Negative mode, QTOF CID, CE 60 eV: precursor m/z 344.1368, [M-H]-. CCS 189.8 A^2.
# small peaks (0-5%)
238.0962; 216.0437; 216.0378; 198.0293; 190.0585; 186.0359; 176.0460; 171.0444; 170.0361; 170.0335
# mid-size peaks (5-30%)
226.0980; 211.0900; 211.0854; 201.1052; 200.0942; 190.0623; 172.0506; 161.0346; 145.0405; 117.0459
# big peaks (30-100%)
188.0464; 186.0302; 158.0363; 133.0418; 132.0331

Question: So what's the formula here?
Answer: C16H19N5O4
Question: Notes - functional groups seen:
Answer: amide; benzene ring; imidazole
Question: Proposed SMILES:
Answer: NC(=O)C(NC(=O)c1ccc2c(c1)[nH]c(=O)n2C1CCCC1)C(N)=O
Question: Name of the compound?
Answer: 2-[(1-cyclopentyl-2-oxo-2,3-dihydro-1H-1,3-benzodiazol-5-yl)formamido]propanediamide
